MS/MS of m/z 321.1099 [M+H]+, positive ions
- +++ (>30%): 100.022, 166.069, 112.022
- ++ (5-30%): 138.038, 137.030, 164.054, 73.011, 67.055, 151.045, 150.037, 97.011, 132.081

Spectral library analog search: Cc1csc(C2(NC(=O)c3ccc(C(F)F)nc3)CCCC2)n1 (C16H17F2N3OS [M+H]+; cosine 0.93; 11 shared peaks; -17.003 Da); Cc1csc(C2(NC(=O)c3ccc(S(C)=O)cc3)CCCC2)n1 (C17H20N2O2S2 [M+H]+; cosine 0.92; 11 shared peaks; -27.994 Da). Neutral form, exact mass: 320.1017. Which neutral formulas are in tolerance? C13H18F6S (-2.2 ppm), C10H19F3N2O4S (+2.7 ppm), C16H20N2OS2 (+2.9 ppm), C11H20F4N2S2 (+6.9 ppm); 72 CHNOPSFCl formulas within 10 ppm. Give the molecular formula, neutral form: C16H20N2OS2. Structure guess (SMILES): Cc1csc(C2(NC(=O)CCc3ccsc3)CCCC2)n1. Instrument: Bruker timsTOF Pro 2. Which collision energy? 60 eV. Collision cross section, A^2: 168.8.
